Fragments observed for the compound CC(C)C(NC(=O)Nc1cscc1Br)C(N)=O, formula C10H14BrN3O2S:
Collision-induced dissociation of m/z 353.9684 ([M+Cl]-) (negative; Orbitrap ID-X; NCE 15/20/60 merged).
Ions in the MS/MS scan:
Moderate at m/z 41.9981 / 98.0114 / 353.9687.
Intense at m/z 141.0665 / 317.9915.
